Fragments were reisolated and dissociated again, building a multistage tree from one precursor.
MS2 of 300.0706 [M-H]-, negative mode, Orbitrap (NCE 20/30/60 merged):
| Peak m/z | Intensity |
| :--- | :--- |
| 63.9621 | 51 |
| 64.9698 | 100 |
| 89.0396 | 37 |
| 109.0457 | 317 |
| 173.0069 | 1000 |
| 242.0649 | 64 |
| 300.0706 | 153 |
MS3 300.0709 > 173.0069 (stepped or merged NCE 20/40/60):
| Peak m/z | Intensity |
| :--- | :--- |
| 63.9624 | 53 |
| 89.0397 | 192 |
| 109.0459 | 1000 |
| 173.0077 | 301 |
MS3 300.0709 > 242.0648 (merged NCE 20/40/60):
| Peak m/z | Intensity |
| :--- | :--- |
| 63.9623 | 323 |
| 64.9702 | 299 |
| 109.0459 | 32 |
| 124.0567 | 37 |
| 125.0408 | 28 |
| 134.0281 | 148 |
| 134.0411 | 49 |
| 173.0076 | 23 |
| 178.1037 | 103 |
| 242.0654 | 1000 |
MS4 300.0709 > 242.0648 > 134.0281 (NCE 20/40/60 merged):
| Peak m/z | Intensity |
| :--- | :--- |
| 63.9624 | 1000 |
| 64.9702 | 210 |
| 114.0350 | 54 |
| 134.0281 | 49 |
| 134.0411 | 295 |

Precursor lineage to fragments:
C13H15FNO4S- -(C2H2O2)-> C11H13FNO2S- -(C7H5F)-> C4H8NO2S-
Q: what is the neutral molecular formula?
C13H16FNO4S
Canonical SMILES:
Cc1ccc(F)cc1S(=O)(=O)N(CC(=O)O)CC1CC1
